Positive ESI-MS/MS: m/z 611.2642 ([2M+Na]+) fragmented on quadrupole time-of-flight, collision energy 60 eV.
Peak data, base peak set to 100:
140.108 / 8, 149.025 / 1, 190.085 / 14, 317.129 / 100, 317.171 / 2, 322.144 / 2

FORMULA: C15H19FN2O3
NAME: N-(2-fluoro-4-hydroxyphenyl)-3-methyl-2-(2-oxopyrrolidin-1-yl)butanamide
SMILES: CC(C)C(C(=O)Nc1ccc(O)cc1F)N1CCCC1=O
